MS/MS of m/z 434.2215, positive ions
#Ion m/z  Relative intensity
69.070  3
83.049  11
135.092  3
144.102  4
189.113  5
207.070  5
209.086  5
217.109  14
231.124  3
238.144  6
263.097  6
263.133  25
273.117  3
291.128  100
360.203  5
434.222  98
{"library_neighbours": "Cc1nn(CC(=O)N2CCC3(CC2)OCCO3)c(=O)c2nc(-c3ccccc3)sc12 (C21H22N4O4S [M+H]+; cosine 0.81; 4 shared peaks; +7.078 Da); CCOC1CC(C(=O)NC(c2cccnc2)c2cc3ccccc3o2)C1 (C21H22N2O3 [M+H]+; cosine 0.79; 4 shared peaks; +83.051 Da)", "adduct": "[M+H]+", "candidate_formulas": "C21H31N5O3S (-1.2 ppm), C12H33FN9O3PS (-1.5 ppm), C23H32ClN3O3 (+2.3 ppm), C16H26F3N9O2 (-4.5 ppm); 57 CHNOPSFCl formulas within 5 ppm", "formula": "C21H31N5O3S", "fragments": "291.128 C14H19N4OS+; 263.133 C13H19N4S+; 217.109 C11H13N4O+", "class": "Organoheterocyclic compounds > Azaspirodecane derivatives", "groups": "amide, thioether, piperidine, pyrimidine", "smiles": "O=C(C1CCN(c2cnc(N3CCSCC3)nc2)CC1)N1CCC2(CC1)OCCO2", "name": "8-{1-[2-(THIOMORPHOLIN-4-YL)PYRIMIDIN-5-YL]PIPERIDINE-4-CARBONYL}-1,4-DIOXA-8-AZASPIRO[4.5]DECANE", "instrument": "Orbitrap ID-X", "collision_energy": "stepped or merged NCE 20/45/60"}
